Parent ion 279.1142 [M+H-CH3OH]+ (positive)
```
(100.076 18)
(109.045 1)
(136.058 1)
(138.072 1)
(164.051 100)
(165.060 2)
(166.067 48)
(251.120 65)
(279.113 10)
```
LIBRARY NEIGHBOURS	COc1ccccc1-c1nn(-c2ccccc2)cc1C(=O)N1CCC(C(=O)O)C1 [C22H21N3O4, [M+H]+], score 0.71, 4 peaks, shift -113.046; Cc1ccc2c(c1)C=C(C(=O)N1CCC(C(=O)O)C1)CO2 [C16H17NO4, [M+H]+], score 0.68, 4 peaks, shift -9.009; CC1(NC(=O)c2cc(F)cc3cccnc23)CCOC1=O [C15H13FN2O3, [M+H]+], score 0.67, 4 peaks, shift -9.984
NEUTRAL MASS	310.1329
FORMULA	C15H19FN2O4
DIAGNOSTIC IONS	100.076 = methylene-morpholinium
SMILES	O=C(CNc1cc(C(=O)OC)cc(F)c1C)N1CCOCC1
INSTRUMENT	Bruker timsTOF Pro 2
COLLISION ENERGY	20 eV
CCS	161.6
